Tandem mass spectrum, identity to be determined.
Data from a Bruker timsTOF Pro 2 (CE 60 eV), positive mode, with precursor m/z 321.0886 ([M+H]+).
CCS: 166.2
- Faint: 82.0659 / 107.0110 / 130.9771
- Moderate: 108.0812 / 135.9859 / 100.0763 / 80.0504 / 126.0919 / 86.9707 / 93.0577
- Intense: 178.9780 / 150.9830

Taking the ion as [M+H]+, the neutral mass is 321.0886 - 1.0073 = 320.0813 Da.
81 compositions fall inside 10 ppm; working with C13H15F3N2O2S (+2.2 ppm; RDBE 6).
Given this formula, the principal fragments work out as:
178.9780 C6H2F3OS+, loss of C7H14N2O
150.9830 C5H2F3S+, loss of C8H14N2O2
126.0919 C7H12NO+, loss of C6H4F3NOS
108.0812 C7H10N+, loss of C6H6F3NO2S
100.0763 C5H10NO+, loss of C8H6F3NOS
The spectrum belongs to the C13H15F3N2O2S compound O=C(c1cscc1C(F)(F)F)N1CC(N2CCC(O)C2)C1.
